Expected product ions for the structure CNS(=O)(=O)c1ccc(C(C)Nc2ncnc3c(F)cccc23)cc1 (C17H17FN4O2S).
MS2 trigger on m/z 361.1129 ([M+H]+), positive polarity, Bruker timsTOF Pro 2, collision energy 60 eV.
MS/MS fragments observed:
```text
77.0391: 41
100.0187: 48
103.0554: 42
107.0733: 42
117.0456: 56
118.0658: 101
119.0739: 388
120.0252: 51
127.0301: 118
132.0820: 46
133.0892: 40
134.0976: 430
137.0521: 86
147.0364: 999
155.0369: 112
164.0630: 911
```
